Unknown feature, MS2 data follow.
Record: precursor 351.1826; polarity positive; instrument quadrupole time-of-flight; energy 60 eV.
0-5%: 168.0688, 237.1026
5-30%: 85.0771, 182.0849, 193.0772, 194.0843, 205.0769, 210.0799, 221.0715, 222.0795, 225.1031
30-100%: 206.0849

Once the [M+H]+ adduct is accounted for, M = 351.1826 - 1.0073 = 350.1753 Da.
There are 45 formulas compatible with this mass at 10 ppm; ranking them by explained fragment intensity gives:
C20H22N4O2 +3.0 ppm, 96%
C12H26N6O4S +4.9 ppm, 95%
C13H19FN10O +7.4 ppm, 85%
C25H22N2 -8.5 ppm, 78%
C12H23F5N4O2 +3.4 ppm, 72%
We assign C20H22N4O2, which fits the MS/MS peaks best (+3.0 ppm; RDBE = 12).
Diagnostic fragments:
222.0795 C14H10N2O+, loss of C6H13N2O
221.0715 C14H9N2O+, loss of C6H14N2O
210.0799 C13H10N2O+, loss of C7H13N2O
206.0849 C14H10N2+, loss of C6H13N2O2
205.0769 C14H9N2+, loss of C6H14N2O2
194.0843 C13H10N2+, loss of C7H13N2O2
193.0772 C13H9N2+, loss of C7H14N2O2
182.0849 C12H10N2+, loss of C8H13N2O2
85.0771 C4H9N2+, loss of C16H14N2O2
Give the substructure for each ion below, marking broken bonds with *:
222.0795 *c1nc2ccccc2n1-c1ccc(OC)cc1
221.0715 *c1nc2ccccc2n1-c1ccc(OC)cc1
210.0799 *Oc1ccc(-n2c(*)nc3ccccc32)cc1
206.0849 *Cc1nc2ccccc2n1-c1ccc(*)cc1
Identified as COc1ccc(-n2c(CN3CCNC(=O)CC3)nc3ccccc32)cc1 (molecular formula C20H22N4O2).
